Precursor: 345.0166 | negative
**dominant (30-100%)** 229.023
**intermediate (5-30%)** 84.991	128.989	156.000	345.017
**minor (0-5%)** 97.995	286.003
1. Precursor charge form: [M-H]-
2. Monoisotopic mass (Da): 346.0235
3. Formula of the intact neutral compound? C13H9F3N2O4S
4. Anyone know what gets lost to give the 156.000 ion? C8H4F3O2
5. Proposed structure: COC(=O)c1cnc(NC(=O)c2ccc(OC(F)(F)F)cc2)s1
6. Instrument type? Bruker timsTOF Pro 2
7. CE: 40 eV
8. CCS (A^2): 173.2
